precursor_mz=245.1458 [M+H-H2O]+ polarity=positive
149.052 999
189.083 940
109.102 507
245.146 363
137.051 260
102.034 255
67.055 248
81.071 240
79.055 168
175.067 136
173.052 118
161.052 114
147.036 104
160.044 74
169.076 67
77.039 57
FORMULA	C15H19FN2O
NAME	3-fluoro-4-({[1-(1-hydroxy-2-methylpropyl)cyclopropyl]methyl}amino)benzonitrile
SMILES	CC(C)C(O)C1(CNc2ccc(C#N)cc2F)CC1
INSTRUMENT	Bruker timsTOF Pro 2
COLLISION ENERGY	20/40/60 eV combined
CCS	156.6
